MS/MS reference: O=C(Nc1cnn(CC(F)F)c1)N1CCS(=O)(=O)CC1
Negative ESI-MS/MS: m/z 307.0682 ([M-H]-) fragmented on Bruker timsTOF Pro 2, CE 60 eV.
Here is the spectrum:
strong (>30%): 108.021 [C4H2N3O-] 81.034 [C5H5O-] 63.963 [O2S-]
medium (5-30%): 125.023 79.032 78.986 [CH3O2S-] 64.971 [HO2S-]
weak (<5%): 125.014
CCS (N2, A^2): 167.8
